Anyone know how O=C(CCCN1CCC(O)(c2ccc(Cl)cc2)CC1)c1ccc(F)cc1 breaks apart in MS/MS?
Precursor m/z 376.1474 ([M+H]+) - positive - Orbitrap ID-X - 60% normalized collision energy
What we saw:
{"peak_list": [[165.0713, 28, "C10H10FO+"], [123.0240, 100, "C7H4FO+"]]}
